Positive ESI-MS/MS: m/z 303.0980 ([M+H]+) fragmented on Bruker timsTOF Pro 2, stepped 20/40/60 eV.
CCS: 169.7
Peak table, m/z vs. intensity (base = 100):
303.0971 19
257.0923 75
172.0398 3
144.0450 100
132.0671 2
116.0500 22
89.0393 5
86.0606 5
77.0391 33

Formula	C15H14N2O5
Smiles	c1(-c2cc(C(=O)N3CCOC(C(=O)O)C3)on2)ccccc1
